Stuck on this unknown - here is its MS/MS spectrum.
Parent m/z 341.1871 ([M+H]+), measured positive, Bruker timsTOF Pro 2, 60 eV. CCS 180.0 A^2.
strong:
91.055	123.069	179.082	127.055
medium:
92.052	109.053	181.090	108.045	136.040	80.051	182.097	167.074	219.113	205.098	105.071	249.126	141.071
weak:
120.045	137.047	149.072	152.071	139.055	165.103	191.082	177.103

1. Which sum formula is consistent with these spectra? C20H24N2O3
2. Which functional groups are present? amide; methoxy; benzene ring; pyridine; pyrrolidine
3. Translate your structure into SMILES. COc1cc(C(=O)N2CCC(COCc3ccccc3)C2)cc(C)n1
4. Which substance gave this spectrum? 4-{3-[(benzyloxy)methyl]pyrrolidine-1-carbonyl}-2-methoxy-6-methylpyridine
